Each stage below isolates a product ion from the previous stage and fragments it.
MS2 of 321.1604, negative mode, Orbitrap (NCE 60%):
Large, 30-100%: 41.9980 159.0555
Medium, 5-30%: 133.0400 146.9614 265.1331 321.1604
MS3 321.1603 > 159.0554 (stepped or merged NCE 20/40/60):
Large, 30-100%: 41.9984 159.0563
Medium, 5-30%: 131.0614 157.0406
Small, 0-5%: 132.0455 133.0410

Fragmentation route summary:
C20H21N2O2- -(C11H14O)-> C9H7N2O-
adduct	[M-H]-
formula	C20H22N2O2
smiles	Cc1cc(C)cc(C(=O)Nc2cccc(N3CCCCC3=O)c2)c1
name	3,5-dimethyl-N-[3-(2-oxopiperidin-1-yl)phenyl]benzamide
